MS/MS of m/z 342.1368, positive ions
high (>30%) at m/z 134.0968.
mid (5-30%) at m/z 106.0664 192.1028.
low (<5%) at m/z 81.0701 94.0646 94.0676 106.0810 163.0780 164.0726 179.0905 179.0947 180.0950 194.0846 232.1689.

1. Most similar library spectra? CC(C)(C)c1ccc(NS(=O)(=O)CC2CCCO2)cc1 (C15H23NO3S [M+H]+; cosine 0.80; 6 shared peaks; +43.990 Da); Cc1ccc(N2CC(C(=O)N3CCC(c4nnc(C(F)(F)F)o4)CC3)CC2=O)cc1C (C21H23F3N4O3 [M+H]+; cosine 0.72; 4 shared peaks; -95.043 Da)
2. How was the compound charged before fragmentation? [M+H]+
3. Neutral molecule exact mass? 341.1297
4. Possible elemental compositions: C16H23NO5S (-0.5 ppm), C13H21F2NO7 (+2.7 ppm), C8H19F4N5O5 (-7.9 ppm), C15H24N3O2PS (-9.3 ppm); 55 CHNOPSFCl formulas within 10 ppm
5. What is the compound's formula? C16H23NO5S
6. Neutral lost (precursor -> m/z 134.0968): C7H12O5S
7. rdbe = 6
8. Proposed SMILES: CC(C)(C(=O)O)c1ccc(NS(=O)(=O)CC2CCCCO2)cc1
9. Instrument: Bruker timsTOF Pro 2
10. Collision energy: 40 eV
11. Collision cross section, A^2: 183.3
